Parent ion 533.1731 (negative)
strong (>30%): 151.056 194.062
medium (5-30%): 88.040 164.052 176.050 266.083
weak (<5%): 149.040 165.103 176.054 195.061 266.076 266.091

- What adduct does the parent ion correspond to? [2M-H]-
- Which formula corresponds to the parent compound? C13H14FNO4
- Precursor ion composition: C26H27F2N2O8-
- Fragmentation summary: 266.083 C13H13FNO4-, 194.062 C10H9FNO2-, 164.052 C9H7FNO-, 151.056 C9H8FO-, 88.040 C3H6NO2-
- SMILES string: OC(=O)CCNC(=O)C1COc2ccc(F)cc2C1
- Which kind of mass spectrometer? Bruker timsTOF Pro 2
- Collision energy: 60 eV
- Collision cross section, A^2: 219.1
